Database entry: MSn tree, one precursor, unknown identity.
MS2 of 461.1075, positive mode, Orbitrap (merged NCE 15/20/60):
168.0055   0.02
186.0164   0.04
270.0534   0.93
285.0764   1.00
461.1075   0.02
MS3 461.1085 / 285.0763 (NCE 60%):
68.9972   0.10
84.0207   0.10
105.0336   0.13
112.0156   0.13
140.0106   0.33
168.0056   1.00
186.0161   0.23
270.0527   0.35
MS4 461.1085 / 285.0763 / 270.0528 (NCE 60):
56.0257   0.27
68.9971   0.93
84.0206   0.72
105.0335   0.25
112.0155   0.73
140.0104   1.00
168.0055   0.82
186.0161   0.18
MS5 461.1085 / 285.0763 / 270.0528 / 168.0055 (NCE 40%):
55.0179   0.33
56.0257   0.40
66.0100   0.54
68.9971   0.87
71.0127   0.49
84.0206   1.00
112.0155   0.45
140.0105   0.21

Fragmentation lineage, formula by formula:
C22H21O11+, minus C6H8O6 gives C16H13O5+, minus CH3 gives C15H10O5+
Question: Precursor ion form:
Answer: [M+H]+
Question: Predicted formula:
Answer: C22H20O11
Question: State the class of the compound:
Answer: Flavonoid glycosides
Question: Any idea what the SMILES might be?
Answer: COc1c(OC2OC(C(=O)O)C(O)C(O)C2O)cc2oc(-c3ccccc3)cc(=O)c2c1O
Question: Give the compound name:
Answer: oroxylin A glucuronide
Question: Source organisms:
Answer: Scutellaria baicalensis, Scutellaria lateriflora, Scutellaria squarrosa, among others
